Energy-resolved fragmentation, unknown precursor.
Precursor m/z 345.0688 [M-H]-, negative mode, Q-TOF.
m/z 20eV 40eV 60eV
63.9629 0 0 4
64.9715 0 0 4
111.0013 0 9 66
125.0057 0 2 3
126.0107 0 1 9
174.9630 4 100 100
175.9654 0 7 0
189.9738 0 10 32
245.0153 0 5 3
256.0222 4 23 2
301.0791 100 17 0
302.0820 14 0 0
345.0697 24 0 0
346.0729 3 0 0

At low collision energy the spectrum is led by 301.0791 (C13H18ClN2O2S-); at high energy, 174.9630 (C6H4ClO2S-) takes over.
1. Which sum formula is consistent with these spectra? C14H19ClN2O4S
2. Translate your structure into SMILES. CN(C)C1CC(C(=O)O)CN(S(=O)(=O)c2cccc(Cl)c2)C1
3. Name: 1-(3-chlorobenzenesulfonyl)-5-(dimethylamino)piperidine-3-carboxylic acid
